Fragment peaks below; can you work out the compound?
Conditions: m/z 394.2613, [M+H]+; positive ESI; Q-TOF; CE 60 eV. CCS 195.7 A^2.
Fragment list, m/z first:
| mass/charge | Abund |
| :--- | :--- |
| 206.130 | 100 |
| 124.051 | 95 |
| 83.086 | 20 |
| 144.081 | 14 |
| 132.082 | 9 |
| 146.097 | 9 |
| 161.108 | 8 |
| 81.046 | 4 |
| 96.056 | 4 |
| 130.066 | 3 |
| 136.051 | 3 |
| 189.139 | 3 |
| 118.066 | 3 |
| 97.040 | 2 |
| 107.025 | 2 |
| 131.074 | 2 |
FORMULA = C23H31N5O
GROUPS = aniline nitrogen; urea; benzene ring; pyrazole
SMILES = Cn1cc(NC(=O)N2CCCN3c4ccccc4CC3C2)c(C2CCCCC2)n1
